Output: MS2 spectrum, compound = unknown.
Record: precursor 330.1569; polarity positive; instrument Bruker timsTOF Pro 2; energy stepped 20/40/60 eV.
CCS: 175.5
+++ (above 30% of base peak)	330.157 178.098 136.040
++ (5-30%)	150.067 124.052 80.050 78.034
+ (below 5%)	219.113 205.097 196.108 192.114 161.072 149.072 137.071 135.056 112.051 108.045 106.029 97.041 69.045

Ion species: [M+H]+
Candidate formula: C16H19N5O3
Tentative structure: COc1ncccc1C(=O)NC1CCCN(c2ncc[nH]c2=O)C1
